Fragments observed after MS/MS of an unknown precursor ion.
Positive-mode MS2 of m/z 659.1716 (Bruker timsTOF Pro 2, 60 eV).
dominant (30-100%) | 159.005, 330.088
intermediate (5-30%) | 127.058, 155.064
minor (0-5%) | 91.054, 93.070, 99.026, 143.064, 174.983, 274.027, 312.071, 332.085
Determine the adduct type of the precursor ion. [2M+H]+. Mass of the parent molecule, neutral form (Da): 329.0810. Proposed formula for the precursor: C28H29F6N6O2S2+. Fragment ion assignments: 330.088 C14H15F3N3OS+; 159.005 C7H2F3O+; 155.064 C7H11N2S+. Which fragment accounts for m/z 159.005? C7H2F3O+. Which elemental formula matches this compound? C14H14F3N3OS. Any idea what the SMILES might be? N(Cc1nnc(C(C)(C)C)s1)C(=O)c1ccc(F)c(F)c1F.
